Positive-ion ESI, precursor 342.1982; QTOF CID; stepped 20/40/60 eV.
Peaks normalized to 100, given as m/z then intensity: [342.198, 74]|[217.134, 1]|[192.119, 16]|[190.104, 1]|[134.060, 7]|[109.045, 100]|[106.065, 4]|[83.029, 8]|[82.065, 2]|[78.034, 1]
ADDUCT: [M+H]+
FORMULA: C20H24FN3O
SMILES: CCc1cnccc1C(=O)NC1CCN(Cc2ccccc2F)CC1
NAME: 3-ethyl-N-{1-[(2-fluorophenyl)methyl]piperidin-4-yl}pyridine-4-carboxamide
